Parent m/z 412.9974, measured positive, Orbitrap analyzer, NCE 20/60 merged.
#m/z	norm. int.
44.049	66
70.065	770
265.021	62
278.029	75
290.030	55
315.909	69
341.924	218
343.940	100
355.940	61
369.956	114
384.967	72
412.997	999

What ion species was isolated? [M+H]+. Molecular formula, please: C15H18Br2N4. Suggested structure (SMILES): c12c3c(Br)c(Br)c(C)c1nc(N1CCNCC1)n2CCC3.
